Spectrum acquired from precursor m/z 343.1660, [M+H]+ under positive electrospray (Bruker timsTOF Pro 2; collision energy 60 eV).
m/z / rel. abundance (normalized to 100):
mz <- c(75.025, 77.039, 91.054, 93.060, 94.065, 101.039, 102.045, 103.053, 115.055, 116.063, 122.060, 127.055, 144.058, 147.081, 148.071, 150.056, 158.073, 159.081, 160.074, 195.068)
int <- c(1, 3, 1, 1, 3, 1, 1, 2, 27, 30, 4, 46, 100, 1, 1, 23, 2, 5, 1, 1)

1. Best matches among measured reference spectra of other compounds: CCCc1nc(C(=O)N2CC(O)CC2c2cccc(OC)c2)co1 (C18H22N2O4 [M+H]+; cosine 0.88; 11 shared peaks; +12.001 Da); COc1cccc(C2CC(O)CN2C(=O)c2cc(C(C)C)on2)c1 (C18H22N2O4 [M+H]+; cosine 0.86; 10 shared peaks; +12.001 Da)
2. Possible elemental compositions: C19H22N2O4 (+2.2 ppm), C22H21F3 (-2.4 ppm), C11H26N4O6S (+4.1 ppm), C10H27N6O3PS (-4.6 ppm), C15H28ClFO5 (-6.4 ppm); 56 CHNOPSFCl formulas within 10 ppm
3. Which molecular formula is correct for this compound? C19H22N2O4
4. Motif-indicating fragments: 77.039 = phenyl
5. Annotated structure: COc1cccc(C2CC(O)CN2C(=O)c2coc(CC3CC3)n2)c1
